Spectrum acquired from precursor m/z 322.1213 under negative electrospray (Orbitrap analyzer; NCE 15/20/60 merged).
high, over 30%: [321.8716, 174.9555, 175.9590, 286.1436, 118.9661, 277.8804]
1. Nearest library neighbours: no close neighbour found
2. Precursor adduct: [M+Cl]-
3. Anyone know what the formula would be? C17H21NO3
4. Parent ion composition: C17H21ClNO3-
5. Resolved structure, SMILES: c1(C(O)C(C)NCCc2ccc(O)cc2)ccc(O)cc1
6. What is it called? ritodrine
